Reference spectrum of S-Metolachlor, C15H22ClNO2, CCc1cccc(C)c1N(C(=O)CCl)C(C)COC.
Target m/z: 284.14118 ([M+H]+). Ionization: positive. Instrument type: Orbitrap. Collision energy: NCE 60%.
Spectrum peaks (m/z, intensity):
- +++ [>30%]: 133.08855 / 134.09639 / 176.14343
- ++ [5-30%]: 45.03355 / 48.98399 / 91.05416 / 146.09639 / 160.11206
